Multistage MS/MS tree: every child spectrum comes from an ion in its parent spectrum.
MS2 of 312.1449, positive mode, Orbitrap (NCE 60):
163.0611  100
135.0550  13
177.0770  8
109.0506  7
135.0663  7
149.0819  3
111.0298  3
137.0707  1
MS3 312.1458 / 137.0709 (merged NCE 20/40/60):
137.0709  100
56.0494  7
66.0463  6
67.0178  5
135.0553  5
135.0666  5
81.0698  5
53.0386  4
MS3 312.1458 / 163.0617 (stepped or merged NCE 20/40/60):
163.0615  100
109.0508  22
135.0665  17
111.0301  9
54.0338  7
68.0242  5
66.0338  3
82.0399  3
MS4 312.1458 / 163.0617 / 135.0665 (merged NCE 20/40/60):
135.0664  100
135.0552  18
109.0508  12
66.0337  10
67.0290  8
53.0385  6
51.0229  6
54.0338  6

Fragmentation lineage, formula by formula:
C16H18N5O2+, minus C9H11NO gives C7H7N4O+, minus CO gives C6H7N4+
Question: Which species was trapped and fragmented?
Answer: [M+H]+
Question: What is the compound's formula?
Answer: C16H17N5O2
Question: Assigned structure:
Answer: Cc1ccc(NC(=O)CCc2c(C)nc3nc[nH]n3c2=O)cc1
